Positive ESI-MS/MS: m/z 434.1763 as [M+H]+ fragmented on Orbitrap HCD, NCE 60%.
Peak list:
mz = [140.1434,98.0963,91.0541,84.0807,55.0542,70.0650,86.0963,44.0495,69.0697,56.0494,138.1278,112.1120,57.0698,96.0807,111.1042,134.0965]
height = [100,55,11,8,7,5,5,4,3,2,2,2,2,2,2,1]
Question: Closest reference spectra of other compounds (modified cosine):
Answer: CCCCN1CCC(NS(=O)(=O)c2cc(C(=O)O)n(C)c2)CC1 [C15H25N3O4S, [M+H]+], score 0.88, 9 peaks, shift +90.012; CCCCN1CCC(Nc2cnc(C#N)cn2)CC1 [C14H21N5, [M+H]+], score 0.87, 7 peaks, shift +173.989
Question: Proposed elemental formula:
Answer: C23H29Cl2N3O
Question: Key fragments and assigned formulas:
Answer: 140.1434 C9H18N+, 98.0963 C6H12N+, 91.0541 C7H7+, 86.0963 C5H12N+, 84.0807 C5H10N+, 70.0650 C4H8N+, 55.0542 C4H7+, 44.0495 C2H6N+
Question: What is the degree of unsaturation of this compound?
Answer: 10
Question: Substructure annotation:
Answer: tertiary amine; urea; benzene ring; piperidine; aryl chloride
Question: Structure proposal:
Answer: CCCCN1CCC(N(Cc2ccccc2)C(=O)Nc2ccc(Cl)c(Cl)c2)CC1
Question: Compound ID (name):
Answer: NAcM-OPT
